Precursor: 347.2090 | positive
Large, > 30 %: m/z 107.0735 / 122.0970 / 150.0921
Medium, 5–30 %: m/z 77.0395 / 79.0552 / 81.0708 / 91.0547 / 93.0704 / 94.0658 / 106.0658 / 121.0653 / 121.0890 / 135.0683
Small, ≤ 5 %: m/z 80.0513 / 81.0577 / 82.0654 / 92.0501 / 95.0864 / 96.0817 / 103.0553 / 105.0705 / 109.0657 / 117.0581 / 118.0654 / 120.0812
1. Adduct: [M+H]+
2. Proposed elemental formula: C18H26N4O3
3. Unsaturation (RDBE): 8
4. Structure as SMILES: COc1cc(C)c(CN2CCCC(O)(Cc3nc(C)no3)C2)c(C)n1
5. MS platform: Bruker timsTOF Pro 2
6. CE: 60 eV
